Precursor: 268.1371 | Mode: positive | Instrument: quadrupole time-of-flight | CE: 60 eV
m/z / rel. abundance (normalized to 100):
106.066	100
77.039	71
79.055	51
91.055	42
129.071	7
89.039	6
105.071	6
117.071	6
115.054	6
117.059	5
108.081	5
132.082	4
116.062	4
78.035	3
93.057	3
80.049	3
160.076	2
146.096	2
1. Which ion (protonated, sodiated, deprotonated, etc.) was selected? [M+H]+
2. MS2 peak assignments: 132.082 C9H10N+, 117.059 C8H7N+, 108.081 C7H10N+, 106.066 C7H8N+, 91.055 C7H7+, 89.039 C7H5+, 79.055 C6H7+, 77.039 C6H5+
3. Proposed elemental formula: C14H21NO2S
4. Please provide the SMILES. CCC(CC)C(=O)Nc1cccc(CS(C)=O)c1
